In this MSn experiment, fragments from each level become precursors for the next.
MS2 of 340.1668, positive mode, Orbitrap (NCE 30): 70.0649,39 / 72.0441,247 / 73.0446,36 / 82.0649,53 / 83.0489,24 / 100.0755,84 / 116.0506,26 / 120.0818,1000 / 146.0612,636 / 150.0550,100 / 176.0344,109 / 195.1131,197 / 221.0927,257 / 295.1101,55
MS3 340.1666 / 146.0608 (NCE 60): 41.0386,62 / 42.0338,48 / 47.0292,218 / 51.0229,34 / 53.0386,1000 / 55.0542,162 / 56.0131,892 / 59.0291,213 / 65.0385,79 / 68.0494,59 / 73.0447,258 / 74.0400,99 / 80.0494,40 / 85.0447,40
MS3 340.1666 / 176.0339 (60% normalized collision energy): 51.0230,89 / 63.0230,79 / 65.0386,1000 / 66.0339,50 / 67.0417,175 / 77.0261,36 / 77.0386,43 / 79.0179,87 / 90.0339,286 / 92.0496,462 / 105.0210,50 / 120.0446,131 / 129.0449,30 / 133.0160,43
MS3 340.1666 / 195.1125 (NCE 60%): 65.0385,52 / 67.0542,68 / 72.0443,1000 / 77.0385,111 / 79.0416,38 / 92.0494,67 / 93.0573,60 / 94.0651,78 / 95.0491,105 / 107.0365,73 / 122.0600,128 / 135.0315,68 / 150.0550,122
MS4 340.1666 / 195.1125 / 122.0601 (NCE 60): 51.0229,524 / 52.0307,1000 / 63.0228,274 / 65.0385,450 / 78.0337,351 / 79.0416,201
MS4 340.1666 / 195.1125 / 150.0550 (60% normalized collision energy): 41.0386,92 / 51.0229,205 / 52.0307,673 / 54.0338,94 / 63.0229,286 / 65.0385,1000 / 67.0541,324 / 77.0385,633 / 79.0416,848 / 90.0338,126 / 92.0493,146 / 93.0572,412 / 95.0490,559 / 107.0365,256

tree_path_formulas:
C16H23FN3O4+, minus C10H14N2O2 gives C6H9FNO2+
C16H23FN3O4+, minus C7H17FN2O gives C9H6NO3+
C16H23FN3O4+, minus C6H8FNO2 gives C10H15N2O2+, minus C3H7NO gives C7H8NO+
C16H23FN3O4+, minus C6H8FNO2 gives C10H15N2O2+, minus C2H7N gives C8H8NO2+
1. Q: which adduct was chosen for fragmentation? [M+H]+
2. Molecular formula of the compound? C16H22FN3O4
3. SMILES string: COc1cc(C(=O)N(C)C)ccc1NC(=O)N1CCC(F)(CO)C1
